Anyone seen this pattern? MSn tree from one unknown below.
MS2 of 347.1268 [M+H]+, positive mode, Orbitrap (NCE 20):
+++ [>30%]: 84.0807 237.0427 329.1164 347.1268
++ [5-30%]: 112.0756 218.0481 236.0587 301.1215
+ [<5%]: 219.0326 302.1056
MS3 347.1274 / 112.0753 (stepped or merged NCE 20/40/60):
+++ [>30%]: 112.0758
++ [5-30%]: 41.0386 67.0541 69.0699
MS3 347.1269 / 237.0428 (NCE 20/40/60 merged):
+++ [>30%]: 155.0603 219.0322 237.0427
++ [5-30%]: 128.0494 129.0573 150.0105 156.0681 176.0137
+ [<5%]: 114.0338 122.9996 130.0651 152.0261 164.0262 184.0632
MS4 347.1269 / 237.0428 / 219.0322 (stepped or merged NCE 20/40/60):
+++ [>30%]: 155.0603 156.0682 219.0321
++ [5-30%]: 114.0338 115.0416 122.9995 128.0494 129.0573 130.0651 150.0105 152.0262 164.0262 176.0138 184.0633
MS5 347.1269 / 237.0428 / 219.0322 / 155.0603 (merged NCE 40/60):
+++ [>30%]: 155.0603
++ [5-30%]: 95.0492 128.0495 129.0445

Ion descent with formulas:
C17H20ClN4O2+, minus C11H10ClN3O gives C6H10NO+
What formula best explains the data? C17H19ClN4O2. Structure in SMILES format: Cc1cc(C(=O)NC2CCCCNC2=O)nn1-c1ccccc1Cl. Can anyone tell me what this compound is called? 1-(2-chlorophenyl)-5-methyl-N-(2-oxoazepan-3-yl)-1H-pyrazole-3-carboxamide.
